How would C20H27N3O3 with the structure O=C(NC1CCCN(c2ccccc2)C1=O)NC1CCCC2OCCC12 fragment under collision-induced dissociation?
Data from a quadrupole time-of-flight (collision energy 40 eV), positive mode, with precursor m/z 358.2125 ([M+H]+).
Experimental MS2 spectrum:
> 30 %: 146.0971, 173.1080, 191.1187
5–30 %: 217.0979
≤ 5 %: 70.0662, 174.0920
CCS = 192.8
